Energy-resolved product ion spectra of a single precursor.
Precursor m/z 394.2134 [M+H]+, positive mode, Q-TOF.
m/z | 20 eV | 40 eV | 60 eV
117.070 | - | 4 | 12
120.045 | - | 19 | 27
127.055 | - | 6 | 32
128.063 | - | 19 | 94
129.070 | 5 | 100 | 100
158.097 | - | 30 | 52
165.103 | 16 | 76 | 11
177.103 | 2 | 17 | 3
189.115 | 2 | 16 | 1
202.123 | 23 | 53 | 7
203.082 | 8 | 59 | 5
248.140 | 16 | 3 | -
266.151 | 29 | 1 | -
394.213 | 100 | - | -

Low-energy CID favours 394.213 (C23H28N3O3+), whereas high-energy CID favours 129.070 (C10H9+).
formula: C23H27N3O3
smiles: CN(C)C(=O)c1cccc(NC(=O)CN2CCOC3(CCc4ccccc43)C2)c1
name: 3-(2-{2,3-dihydrospiro[indene-1,2'-morpholin]-4'-yl}acetamido)-N,N-dimethylbenzamide
